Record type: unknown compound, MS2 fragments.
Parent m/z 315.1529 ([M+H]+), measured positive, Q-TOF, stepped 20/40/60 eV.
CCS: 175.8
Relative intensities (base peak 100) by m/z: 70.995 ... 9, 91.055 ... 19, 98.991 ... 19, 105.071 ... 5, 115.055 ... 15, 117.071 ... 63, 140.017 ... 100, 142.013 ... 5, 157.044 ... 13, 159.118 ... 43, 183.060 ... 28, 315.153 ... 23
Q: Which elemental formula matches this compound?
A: C18H22N2OS
Q: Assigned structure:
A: Cc1nc(C(=O)N2C(C)CC(c3ccccc3)C2C)c(C)s1
